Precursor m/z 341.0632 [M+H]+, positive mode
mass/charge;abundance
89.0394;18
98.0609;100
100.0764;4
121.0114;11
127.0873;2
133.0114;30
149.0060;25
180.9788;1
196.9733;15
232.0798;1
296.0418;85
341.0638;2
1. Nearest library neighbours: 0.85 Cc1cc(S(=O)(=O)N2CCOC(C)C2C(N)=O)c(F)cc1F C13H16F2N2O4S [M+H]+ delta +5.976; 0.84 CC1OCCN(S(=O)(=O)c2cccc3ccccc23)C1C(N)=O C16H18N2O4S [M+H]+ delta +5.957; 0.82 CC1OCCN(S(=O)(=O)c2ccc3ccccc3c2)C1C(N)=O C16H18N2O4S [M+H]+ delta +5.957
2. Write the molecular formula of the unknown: C14H16N2O4S2
3. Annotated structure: CC1OCCN(S(=O)(=O)c2csc3ccccc23)C1C(N)=O
4. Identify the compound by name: (2R,3S)-4-(1-benzothiophene-3-sulfonyl)-2-methylmorpholine-3-carboxamide
5. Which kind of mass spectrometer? Bruker timsTOF Pro 2
6. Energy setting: 20/40/60 eV combined
7. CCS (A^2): 168.7
